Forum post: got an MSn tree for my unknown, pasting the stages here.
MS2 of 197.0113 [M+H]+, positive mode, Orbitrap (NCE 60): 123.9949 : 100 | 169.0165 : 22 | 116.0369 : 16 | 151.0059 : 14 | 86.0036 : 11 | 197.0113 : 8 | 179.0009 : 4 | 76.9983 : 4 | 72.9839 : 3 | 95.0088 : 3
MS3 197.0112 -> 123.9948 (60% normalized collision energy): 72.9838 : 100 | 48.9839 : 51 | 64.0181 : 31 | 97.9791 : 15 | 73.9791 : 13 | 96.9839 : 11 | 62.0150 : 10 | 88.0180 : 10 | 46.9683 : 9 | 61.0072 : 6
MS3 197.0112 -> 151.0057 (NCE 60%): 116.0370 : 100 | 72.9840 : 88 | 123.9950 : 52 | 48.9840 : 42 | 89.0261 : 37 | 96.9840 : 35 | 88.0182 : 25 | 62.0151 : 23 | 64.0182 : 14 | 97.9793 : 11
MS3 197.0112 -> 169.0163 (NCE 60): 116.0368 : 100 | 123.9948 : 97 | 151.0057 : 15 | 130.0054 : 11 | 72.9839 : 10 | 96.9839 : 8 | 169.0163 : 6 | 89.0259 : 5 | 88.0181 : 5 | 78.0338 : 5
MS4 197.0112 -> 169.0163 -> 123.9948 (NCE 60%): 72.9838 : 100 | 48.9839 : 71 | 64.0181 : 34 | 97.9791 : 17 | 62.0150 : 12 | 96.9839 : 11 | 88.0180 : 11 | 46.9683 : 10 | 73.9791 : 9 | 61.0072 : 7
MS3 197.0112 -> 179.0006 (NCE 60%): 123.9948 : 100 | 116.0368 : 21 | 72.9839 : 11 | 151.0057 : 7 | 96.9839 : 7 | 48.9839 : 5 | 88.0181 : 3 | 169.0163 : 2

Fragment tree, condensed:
C8H6ClN2O2+ -(CH2O2)-> C7H4ClN2+
C8H6ClN2O2+ -(CO)-> C7H6ClN2O+ -(CH3NO)-> C6H3ClN+
C8H6ClN2O2+ -(H2O)-> C8H4ClN2O+
{"formula": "C8H5ClN2O2", "smiles": "O=C(O)c1ncn2cc(Cl)ccc12"}
